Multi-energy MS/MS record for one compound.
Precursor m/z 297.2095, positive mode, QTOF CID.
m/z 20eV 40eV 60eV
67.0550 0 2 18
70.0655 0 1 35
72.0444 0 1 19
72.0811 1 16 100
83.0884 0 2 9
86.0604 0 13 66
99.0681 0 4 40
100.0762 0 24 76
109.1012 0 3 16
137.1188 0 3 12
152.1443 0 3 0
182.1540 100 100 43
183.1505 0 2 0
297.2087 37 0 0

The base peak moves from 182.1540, C11H20NO+, at the lowest energy to 72.0811, C4H10N+, at the highest.
adduct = [M+H]+
formula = C15H25FN4O
smiles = C(c1ncnn1CCF)N1CCOC(C2CCCCC2)C1
